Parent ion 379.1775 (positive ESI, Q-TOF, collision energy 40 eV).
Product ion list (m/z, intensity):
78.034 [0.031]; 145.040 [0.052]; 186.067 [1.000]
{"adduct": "[M+H]+", "neutral_mass": "378.1692", "formula": "C21H22N4O3", "precursor_ion": "C21H23N4O3+", "smiles": "CCOC(=O)C(Cc1ccccc1)NC(=O)c1cnn(-c2ccccn2)c1C"}
